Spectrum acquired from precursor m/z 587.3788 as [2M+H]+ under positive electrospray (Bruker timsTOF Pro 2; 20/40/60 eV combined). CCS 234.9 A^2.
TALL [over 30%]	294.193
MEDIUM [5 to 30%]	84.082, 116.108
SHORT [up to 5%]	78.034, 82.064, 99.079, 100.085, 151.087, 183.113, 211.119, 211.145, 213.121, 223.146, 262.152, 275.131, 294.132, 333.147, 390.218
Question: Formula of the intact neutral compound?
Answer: C14H23N5O2
Question: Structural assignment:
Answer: CC(NC(=O)c1cn(C2CCNCC2)nn1)C1CCCO1
